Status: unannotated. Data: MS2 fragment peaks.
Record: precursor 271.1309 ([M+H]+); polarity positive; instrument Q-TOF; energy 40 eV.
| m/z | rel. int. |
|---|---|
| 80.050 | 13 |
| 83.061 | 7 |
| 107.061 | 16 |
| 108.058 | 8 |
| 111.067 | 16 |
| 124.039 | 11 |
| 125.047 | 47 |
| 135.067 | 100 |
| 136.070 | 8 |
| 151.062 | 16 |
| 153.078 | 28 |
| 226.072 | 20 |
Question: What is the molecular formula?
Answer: C13H14N6O
Question: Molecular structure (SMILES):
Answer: CCNc1n[nH]c(N)c1-c1nc(-c2ccccc2)no1
